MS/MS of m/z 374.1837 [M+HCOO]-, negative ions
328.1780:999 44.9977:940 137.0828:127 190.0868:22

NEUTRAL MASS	329.1852
FORMULA	C17H23N5O2
FRAGMENTS	328.1780 C17H22N5O2-; 137.0828 C6H9N4-
NEUTRAL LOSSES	CH2O2 (formic acid from the adduct) to 328.1780
SMILES	Cc1nc2n(n1)CCN(C(=O)NCc1ccc(C(C)(C)O)cc1)C2
INSTRUMENT	Orbitrap ID-X
COLLISION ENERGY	15% (normalized)
